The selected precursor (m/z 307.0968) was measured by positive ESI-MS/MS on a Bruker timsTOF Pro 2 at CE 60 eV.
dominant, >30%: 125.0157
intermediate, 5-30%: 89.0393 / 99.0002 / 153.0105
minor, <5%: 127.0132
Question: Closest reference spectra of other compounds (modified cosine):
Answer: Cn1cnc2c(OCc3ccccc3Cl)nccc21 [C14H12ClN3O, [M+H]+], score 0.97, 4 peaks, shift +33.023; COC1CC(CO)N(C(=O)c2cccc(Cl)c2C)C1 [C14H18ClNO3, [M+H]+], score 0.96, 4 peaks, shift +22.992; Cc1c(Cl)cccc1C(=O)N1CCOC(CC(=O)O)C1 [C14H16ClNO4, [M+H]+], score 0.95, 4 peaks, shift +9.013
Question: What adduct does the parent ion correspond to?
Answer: [M+H]+
Question: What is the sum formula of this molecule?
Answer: C14H15ClN4O2
Question: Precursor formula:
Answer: C14H16ClN4O2+
Question: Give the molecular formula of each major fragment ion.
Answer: 153.0105 C8H6ClO+, 125.0157 C7H6Cl+, 89.0393 C7H5+
Question: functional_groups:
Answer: amide; benzene ring; aryl chloride
Question: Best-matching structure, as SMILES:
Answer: Cc1ccc(Cl)cc1C(=O)NC1CCOC1c1ncn[nH]1
